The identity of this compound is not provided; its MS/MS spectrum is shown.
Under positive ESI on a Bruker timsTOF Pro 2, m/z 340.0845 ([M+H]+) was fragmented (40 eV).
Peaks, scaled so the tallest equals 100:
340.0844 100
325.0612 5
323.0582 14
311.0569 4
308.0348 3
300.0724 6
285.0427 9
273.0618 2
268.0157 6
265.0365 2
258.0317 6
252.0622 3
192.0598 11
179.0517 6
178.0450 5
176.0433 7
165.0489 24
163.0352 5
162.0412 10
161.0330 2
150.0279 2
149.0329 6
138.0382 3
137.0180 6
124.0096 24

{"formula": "C14H12F3N5S", "smiles": "CCc1nc(NCc2ncc(C(F)(F)F)cn2)c2ccsc2n1", "name": "2-ethyl-N-{[5-(trifluoromethyl)pyrimidin-2-yl]methyl}thieno[2,3-d]pyrimidin-4-amine"}
